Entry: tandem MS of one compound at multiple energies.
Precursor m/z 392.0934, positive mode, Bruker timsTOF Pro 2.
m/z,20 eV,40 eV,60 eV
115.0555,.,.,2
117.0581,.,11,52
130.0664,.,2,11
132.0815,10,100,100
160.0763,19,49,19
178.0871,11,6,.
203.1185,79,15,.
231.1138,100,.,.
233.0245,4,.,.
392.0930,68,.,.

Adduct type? [M+H]+. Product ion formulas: 203.1185 C12H15N2O+; 160.0763 C10H10NO+; 132.0815 C9H10N+; 130.0664 C9H8N+; 117.0581 C8H7N+. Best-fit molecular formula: C19H19Cl2N3O2. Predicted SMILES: CN(CC(=O)Nc1c(Cl)cccc1Cl)C(=O)C1CCCc2cccnc21.
